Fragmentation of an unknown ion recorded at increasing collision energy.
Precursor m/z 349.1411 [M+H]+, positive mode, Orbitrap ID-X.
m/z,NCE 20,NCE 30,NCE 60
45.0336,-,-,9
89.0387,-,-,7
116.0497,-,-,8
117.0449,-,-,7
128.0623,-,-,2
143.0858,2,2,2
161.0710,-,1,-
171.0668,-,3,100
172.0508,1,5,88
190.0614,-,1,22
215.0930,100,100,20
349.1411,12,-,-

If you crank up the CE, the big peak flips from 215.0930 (C11H11N4O+) to 171.0668 (C9H7N4+).
Top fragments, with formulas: 215.0930 C11H11N4O+, 172.0508 C9H6N3O+, 171.0668 C9H7N4+. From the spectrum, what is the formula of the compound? C18H16N6O2. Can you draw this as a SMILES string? O=C(NCCn1cc(-c2ccco2)cn1)c1cnn(-c2ccccc2)n1.
